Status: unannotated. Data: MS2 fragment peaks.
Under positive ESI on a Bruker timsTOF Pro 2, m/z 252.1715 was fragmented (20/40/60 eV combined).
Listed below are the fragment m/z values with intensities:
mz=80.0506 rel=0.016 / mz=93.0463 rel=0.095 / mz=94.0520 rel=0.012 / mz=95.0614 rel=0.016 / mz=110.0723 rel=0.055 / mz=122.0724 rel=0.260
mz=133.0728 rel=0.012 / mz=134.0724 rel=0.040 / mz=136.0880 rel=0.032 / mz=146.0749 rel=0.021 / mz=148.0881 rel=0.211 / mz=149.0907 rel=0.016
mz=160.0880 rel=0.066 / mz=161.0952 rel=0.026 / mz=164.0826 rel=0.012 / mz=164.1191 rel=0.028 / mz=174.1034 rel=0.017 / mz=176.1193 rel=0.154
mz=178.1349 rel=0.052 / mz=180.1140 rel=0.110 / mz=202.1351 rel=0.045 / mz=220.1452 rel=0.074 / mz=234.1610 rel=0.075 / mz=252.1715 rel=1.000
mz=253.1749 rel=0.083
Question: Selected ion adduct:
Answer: [M+H]+
Question: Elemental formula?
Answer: C13H21N3O2
Question: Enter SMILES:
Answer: COCC1CN(c2nccc(C)n2)CC(C)(C)O1
